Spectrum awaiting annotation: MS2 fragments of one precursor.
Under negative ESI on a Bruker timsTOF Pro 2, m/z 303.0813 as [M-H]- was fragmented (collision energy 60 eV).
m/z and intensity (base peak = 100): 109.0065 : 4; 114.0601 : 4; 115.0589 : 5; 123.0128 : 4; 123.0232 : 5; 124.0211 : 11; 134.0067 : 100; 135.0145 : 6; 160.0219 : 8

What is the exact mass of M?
304.0882
Which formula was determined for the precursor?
C15H15N2O3S-
Annotated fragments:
160.0219 C9H6NS-; 135.0145 C7H5NS-; 134.0067 C7H4NS-
Molecular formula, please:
C15H16N2O3S
Structure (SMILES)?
O=C(O)C1CCN(C(=O)CCc2nc3ccccc3s2)C1
